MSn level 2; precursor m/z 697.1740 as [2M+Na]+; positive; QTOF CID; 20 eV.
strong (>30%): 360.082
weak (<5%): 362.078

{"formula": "C15H19N3O2S2"}
